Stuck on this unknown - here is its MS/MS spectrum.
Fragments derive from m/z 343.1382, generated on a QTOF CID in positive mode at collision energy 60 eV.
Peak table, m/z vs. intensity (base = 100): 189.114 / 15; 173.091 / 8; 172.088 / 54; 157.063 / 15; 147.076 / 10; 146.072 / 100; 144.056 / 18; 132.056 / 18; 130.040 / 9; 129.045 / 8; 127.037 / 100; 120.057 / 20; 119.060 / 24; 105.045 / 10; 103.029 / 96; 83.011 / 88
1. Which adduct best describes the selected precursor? [M+H]+
2. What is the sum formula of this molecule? C15H17F3N4O2
3. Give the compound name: 6-{4-[2-(2,2,2-trifluoroethoxy)propanoyl]piperazin-1-yl}pyridine-3-carbonitrile
4. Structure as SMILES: CC(OCC(F)(F)F)C(=O)N1CCN(c2ccc(C#N)cn2)CC1
